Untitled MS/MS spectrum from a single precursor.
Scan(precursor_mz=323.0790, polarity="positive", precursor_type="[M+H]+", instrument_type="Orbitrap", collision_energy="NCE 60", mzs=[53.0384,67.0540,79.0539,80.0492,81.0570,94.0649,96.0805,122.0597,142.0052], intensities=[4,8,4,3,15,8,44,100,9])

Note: [M+H]+ assumed; M = 323.0790 - 1.0073 = 322.0717 Da.
Accurate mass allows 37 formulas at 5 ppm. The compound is C15H15ClN2O4 (-1.0 ppm, 9 rings plus double bonds).
Explaining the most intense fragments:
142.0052 C6H5ClNO+, loss of C9H11NO3
122.0597 C7H8NO+, loss of C8H8ClNO3
96.0805 C6H10N+, loss of C9H6ClNO4
94.0649 C6H8N+, loss of C9H8ClNO4
81.0570 C5H7N+, loss of C10H9ClNO4
80.0492 C5H6N+, loss of C10H10ClNO4
79.0539 C6H7+, loss of C9H9ClN2O4
It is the C15H15ClN2O4 compound drawn as Cc1cc(C(=O)Nc2ccc(OCC(=O)O)c(Cl)c2)c(C)[nH]1.
